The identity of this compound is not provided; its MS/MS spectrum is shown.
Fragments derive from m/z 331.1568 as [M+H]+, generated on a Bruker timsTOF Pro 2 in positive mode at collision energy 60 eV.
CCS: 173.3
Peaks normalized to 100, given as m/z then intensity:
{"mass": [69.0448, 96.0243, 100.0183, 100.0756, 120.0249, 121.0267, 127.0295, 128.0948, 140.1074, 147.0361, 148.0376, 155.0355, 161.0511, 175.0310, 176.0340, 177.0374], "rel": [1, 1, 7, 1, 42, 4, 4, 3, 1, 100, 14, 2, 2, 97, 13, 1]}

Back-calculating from [M+H]+, 331.1568 - 1.0073 yields a neutral mass of 330.1495 Da.
The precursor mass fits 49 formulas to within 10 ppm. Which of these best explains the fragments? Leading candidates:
C11H27ClN4O3S +0.9 ppm, 84%
C17H19FN4O2 +1.0 ppm, 100%
C9H26N6O3S2 -3.8 ppm, 87%
C17H19FN4O2 explains the most fragment signal, so it is taken as the formula (+1.0 ppm, 10 rings plus double bonds).
Annotated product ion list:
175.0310 C9H4FN2O+, loss of C8H16N2O
147.0361 C8H4FN2+, loss of C9H16N2O2
127.0295 C8H3N2+, loss of C9H17FN2O2
Proposed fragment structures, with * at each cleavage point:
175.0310 *C(=O)c1cc2nccnc2cc1F
147.0361 *c1cc2nccnc2cc1F
127.0295 *c1cc2nccnc2cc1*
Pretty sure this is 6-fluoro-7-[3-(morpholin-4-yl)pyrrolidine-1-carbonyl]quinoxaline, C17H19FN4O2, SMILES O=C(c1cc2nccnc2cc1F)N1CCC(N2CCOCC2)C1.
Stereochemistry: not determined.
